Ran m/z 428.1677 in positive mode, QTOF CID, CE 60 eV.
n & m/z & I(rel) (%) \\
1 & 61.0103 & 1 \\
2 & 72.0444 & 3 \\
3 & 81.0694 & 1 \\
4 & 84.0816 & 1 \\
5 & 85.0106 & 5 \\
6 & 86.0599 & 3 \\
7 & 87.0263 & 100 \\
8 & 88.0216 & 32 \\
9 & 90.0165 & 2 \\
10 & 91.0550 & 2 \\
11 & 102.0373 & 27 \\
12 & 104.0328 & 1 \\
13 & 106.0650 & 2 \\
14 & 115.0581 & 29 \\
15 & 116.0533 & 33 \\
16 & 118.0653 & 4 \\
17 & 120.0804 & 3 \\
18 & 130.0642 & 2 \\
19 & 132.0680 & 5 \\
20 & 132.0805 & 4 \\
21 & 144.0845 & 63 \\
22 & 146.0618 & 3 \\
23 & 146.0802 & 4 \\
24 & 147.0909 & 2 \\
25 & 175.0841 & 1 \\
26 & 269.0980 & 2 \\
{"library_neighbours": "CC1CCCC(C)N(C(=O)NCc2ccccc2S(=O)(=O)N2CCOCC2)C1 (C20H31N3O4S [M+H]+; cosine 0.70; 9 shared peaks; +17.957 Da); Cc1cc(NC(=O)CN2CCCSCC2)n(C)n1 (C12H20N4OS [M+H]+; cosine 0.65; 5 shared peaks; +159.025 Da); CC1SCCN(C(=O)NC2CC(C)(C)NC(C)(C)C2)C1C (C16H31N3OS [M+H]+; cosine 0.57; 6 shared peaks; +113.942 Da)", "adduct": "[M+H]+", "candidate_formulas": "C19H29N3O4S2 (+1.1 ppm), C20H25N7S2 (-2.0 ppm), C21H30ClNO4S (+4.7 ppm), C24H24ClF2N3 (-5.3 ppm), C22H23ClFN5O (+6.8 ppm); 159 CHNOPSFCl formulas within 10 ppm", "formula": "C19H29N3O4S2", "precursor_ion": "C19H30N3O4S2+", "fragments": "144.0845 C7H14NS+, 116.0533 C5H10NS+, 87.0263 C4H7S+", "rdbe": "7", "smiles": "Cc1ccc(NC(=O)CN2CCSCCC2C)cc1S(=O)(=O)N1CCOCC1"}
